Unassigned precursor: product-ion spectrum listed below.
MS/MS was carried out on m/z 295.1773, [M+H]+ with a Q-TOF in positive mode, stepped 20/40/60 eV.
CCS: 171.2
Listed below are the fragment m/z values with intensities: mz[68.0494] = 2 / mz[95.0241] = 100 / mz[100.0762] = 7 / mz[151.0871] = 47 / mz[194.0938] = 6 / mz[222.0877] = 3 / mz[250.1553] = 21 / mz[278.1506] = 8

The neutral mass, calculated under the [M+H]+ assumption, is 295.1773 - 1.0073 = 294.1700 Da.
How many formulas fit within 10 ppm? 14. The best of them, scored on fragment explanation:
C12H27N2O4P -2.8 ppm, 24%
C14H22N4O3 +2.8 ppm, 100%
C12H19FN8 -5.6 ppm, 86%
C9H23ClN8O +5.7 ppm, 24%
C8H23N8O2P +6.3 ppm, 24%
Note: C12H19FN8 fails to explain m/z 250.1553, but C14H22N4O3 accounts for it as C13H20N3O2+.
Final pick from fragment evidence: C14H22N4O3, at +2.8 ppm, RDBE 6.
Observed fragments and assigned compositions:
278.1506 C14H20N3O3+, loss of ammonia (H3N)
250.1553 C13H20N3O2+, loss of formamide (or NH3 + CO) (CH3NO)
194.0938 C9H12N3O2+, loss of C5H11NO
151.0871 C8H11N2O+, loss of C6H12N2O2
100.0762 C5H10NO+, loss of C9H13N3O2
95.0241 C4H3N2O+, loss of C10H20N2O2
The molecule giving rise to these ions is COC1CC(C(N)=O)N(C(=O)c2cnn(C(C)(C)C)c2)C1 (C14H22N4O3).
